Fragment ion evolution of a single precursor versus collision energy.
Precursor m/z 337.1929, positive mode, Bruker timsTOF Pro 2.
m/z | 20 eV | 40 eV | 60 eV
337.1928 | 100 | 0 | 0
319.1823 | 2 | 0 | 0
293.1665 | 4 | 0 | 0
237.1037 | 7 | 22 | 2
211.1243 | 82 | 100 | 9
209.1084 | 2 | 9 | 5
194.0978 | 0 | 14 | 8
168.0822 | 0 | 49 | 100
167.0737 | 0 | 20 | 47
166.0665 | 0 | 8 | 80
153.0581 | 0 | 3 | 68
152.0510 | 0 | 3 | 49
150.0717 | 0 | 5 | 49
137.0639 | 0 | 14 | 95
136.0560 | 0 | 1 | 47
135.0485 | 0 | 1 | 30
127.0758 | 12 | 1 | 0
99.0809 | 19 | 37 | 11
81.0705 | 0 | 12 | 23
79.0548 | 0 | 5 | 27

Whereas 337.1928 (C18H26FN2O3+) is the most intense fragment under gentle conditions, 168.0822 (C9H11FNO+) prevails under harsh ones.
adduct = [M+H]+
formula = C18H25FN2O3
smiles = COc1cc(N2CCN(C(=O)C3CCCOC3C)CC2)ccc1F
